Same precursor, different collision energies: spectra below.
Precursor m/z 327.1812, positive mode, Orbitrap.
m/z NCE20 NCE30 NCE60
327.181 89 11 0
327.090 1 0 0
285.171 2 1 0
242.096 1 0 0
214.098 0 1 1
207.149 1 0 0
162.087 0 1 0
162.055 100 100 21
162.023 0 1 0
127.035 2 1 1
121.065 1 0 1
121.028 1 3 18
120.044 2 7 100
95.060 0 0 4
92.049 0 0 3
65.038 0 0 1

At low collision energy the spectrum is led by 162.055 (C9H8NO2+); at high energy, 120.044 (C7H6NO+) takes over.
Question: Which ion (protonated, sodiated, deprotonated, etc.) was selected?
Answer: [M+H]+
Question: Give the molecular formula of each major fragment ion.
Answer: 162.055 C9H8NO2+, 120.044 C7H6NO+
Question: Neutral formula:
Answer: C18H22N4O2
Question: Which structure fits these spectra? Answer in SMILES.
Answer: CC(=O)Nc1ccc(C(=O)N2CCCC(c3cnn(C)c3)C2)cc1
